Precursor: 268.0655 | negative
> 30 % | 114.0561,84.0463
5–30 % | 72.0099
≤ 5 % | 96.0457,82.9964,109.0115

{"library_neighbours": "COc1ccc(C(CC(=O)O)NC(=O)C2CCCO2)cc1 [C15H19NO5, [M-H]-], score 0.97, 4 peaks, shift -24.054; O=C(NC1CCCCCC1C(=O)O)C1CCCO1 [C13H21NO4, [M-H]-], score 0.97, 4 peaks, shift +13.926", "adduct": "[M-H]-", "candidate_formulas": "C11H13FN3O2P (-0.6 ppm), C12H15NO4S (+2.2 ppm), C7H10F3N5O3 (-3.0 ppm), C10H17F2NOS2 (+3.0 ppm), C10H12FN5OS (-7.0 ppm); 22 CHNOPSFCl formulas within 10 ppm", "formula": "C12H15NO4S", "rdbe": "6", "groups": "carboxylic acid; amide; thiophene", "name": "3-[(oxolan-2-yl)formamido]-3-(thiophen-2-yl)propanoic acid", "smiles": "O=C(O)CC(NC(=O)C1CCCO1)c1cccs1", "instrument": "Bruker timsTOF Pro 2", "collision_energy": "40 eV", "ccs": "161.9"}
